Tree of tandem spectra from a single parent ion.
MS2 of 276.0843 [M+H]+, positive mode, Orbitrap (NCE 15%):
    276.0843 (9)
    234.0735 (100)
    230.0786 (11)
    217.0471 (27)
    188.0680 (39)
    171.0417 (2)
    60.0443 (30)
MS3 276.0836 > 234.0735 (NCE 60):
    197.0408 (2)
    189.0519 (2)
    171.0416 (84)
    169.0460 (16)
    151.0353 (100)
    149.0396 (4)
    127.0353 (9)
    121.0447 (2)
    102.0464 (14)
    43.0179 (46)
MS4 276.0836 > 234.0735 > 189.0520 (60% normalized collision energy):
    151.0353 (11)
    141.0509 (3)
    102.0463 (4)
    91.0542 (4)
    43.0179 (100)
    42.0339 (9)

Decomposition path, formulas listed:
C12H13F3NO3+ -(C2H2O)-> C10H11F3NO2+ -(CH3NO)-> C9H8F3O+
FORMULA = C12H12F3NO3
SMILES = CC(=O)NC(C)(C(=O)O)c1cccc(C(F)(F)F)c1
NAME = 2-acetamido-2-[3-(trifluoromethyl)phenyl]propanoic acid
